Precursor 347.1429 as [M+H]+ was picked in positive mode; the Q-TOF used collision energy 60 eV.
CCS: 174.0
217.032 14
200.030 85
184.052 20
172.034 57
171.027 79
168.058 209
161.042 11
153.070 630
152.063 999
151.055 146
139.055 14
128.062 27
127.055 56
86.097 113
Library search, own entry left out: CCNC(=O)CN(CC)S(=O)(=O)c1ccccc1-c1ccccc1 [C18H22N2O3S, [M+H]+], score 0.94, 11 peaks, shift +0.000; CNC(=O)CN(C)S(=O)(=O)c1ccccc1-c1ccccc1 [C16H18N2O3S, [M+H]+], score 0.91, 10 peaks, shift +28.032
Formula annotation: C18H22N2O3S
Assigned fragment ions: 200.030 C12H8OS+, 172.034 C11H8S+, 171.027 C11H7S+, 153.070 C12H9+, 152.063 C12H8+, 151.055 C12H7+, 86.097 C5H12N+
Tentative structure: CN(C)C(=O)C(C)(C)NS(=O)(=O)c1ccccc1-c1ccccc1
